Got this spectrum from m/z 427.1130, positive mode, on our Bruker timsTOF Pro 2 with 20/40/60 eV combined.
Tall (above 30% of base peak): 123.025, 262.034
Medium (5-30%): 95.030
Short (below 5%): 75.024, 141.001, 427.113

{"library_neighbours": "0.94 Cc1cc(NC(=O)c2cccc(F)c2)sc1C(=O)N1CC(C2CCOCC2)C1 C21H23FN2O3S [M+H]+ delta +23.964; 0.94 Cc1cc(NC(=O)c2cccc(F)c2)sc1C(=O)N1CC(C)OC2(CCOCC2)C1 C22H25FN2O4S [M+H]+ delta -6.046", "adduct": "[M+H]+", "candidate_formulas": "C22H19FN2O4S (+1.8 ppm), C14H24ClN4O7P (-3.3 ppm), C14H15F5N6O4 (-4.2 ppm), C13H19FN4O11 (+5.4 ppm); 275 CHNOPSFCl formulas within 10 ppm", "formula": "C22H19FN2O4S", "groups": "amide, phenol, benzene ring, thiophene, aryl fluoride", "smiles": "Cc1cc(NC(=O)c2cccc(F)c2)sc1C(=O)N1CCOc2cc(O)ccc2C1"}
